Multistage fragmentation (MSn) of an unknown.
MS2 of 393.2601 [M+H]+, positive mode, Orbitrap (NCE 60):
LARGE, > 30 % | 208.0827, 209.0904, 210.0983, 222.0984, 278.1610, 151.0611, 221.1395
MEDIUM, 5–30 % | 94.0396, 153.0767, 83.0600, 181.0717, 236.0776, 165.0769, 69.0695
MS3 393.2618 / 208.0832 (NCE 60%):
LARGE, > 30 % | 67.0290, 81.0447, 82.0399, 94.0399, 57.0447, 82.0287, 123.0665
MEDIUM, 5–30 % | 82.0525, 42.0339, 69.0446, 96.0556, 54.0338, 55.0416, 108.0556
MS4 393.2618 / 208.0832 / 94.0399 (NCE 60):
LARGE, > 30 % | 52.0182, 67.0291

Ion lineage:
C19H33N6O3+, minus C11H23NO gives C8H10N5O2+
Candidate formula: C19H32N6O3
Chemical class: Imidazopyrimidines / Purines and purine derivatives
Top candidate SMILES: CC(C)CCNC(=O)Cn1c(NCCC(C)C)nc2c1c(=O)n(C)c(=O)n2C
